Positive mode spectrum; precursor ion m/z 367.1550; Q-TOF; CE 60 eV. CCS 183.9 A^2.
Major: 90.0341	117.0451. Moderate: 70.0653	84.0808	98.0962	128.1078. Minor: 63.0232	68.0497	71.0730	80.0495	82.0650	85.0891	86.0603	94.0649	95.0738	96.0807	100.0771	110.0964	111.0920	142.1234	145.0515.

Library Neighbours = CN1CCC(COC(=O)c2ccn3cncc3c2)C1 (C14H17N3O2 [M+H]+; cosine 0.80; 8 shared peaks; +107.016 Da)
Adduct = [M+H]+
Candidate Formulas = C15H22N6O3S (+0.9 ppm), C11H26F3N4O2PS (+3.0 ppm), C20H24F2O2S (+3.3 ppm), C15H22F4N4S (-6.6 ppm); 91 CHNOPSFCl formulas within 10 ppm
Formula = C15H22N6O3S
Rdbe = 8
Groups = tertiary amine, sulfonamide, benzene ring, morpholine
Smiles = N(CCN1CC(C)OC(C)C1)S(=O)(=O)c1cccc(-n2cnnn2)c1
